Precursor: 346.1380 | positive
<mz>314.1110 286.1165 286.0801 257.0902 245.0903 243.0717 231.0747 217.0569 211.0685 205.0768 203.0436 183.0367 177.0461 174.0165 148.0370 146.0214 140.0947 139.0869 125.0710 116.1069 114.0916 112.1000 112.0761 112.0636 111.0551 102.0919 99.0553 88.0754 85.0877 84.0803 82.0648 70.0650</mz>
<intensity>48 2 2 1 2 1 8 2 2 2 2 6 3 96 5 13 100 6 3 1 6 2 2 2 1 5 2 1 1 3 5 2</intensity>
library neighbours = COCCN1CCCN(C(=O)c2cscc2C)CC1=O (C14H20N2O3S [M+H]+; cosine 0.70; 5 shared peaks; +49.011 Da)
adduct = [M+H]+
neutral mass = 345.1300
formula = C15H18F3N3O3
precursor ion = C15H19F3N3O3+
neutral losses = CH4O (methanol) to 314.1110
smiles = COCCN1CCCN(C(=O)c2ccncc2C(F)(F)F)CC1=O
instrument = Bruker timsTOF Pro 2
collision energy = 40 eV
ccs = 170.2
